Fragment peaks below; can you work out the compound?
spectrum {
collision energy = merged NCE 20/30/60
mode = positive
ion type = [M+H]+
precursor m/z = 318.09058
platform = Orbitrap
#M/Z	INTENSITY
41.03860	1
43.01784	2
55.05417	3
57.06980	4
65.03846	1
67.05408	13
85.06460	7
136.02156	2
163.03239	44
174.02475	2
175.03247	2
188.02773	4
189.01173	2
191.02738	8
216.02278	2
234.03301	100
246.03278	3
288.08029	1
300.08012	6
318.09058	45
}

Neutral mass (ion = [M+H]+): 318.09058 - 1.0073 = 317.0833 Da.
formula_candidates=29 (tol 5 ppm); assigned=C15H15N3O3S; error=-0.3 ppm; rdbe=10
Candidate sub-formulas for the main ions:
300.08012 C15H14N3O2S+, loss of water (H2O)
234.03301 C10H8N3O2S+, loss of C5H8O
85.06460 C5H9O+, loss of C10H7N3O2S
67.05408 C5H7+, loss of C10H9N3O3S
57.06980 C4H9+, loss of C11H7N3O3S; butyl cation
The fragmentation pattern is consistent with O1CCCC1Cn1c(=O)c2c3cccnc3sc2n(C)c1=O, formula C15H15N3O3S.
